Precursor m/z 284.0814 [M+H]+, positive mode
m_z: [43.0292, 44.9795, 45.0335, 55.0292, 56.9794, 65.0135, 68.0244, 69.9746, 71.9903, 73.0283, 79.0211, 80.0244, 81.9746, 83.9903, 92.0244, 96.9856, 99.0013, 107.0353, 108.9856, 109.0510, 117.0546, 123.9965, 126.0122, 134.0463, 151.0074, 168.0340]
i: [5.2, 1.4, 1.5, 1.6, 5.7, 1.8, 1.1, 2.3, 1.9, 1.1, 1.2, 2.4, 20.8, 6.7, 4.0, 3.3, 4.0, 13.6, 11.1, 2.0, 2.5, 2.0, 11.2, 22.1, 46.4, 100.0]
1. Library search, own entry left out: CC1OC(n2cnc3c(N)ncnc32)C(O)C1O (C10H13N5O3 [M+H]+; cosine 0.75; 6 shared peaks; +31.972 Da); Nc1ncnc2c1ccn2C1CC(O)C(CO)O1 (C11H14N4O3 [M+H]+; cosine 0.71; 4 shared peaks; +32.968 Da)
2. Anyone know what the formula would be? C10H13N5O3S
3. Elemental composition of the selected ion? C10H14N5O3S+
4. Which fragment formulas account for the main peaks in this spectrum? 168.0340 C5H6N5S+, 151.0074 C5H3N4S+, 134.0463 C5H4N5+
5. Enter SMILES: Nc1nc(S)c2ncn(C3CC(O)C(CO)O3)c2n1
6. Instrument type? Orbitrap ID-X, MSn scans merged into one pseudo-MS2
7. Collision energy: merged NCE 15/20/40/60
